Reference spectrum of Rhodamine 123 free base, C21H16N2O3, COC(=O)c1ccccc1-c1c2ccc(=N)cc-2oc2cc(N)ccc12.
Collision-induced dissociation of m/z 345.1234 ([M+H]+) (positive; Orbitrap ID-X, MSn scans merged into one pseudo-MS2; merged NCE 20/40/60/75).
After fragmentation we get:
strong (>30%): 268.0759 270.0916 285.1024 345.1231
medium (5-30%): 213.0701 238.0654 251.0493 253.0650
